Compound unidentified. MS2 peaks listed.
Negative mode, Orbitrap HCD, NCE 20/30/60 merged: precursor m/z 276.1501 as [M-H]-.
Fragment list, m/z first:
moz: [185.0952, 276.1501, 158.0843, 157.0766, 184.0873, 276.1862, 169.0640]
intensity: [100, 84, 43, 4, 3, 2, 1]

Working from [M-H]-: M = 276.1501 + 1.0073 = 277.1574 Da.
4 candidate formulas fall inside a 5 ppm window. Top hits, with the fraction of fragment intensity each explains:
C8H17F2N9 -0.4 ppm, 100%
C10H23N5O2S +0.5 ppm, 0%
C10H20F5N3 -1.3 ppm, 69%
C18H19N3 -1.9 ppm, 100%
Equal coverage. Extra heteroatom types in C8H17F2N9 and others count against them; C18H19N3 stands (-1.9 ppm, RDBE 11).
Consistent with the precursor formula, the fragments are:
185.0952 C11H11N3-, loss of C7H7
158.0843 C10H10N2-, loss of C8H8N
157.0766 C10H9N2-, loss of C8H9N
Which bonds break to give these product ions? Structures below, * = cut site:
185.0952 *Nc1cccc(-c2nc(C)c(C)[nH]2)c1
The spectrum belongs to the C18H19N3 compound Cc1nc(-c2cccc(NCc3ccccc3)c2)[nH]c1C.
